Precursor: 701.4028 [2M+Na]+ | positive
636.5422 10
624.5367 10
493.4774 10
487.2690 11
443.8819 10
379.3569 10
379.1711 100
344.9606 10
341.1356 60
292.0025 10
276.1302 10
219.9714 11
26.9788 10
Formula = C19H25N5O
Precursor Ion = C38H50N10NaO2+
Instrument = Bruker timsTOF Pro 2
Collision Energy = 40 eV
Ccs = 244.6
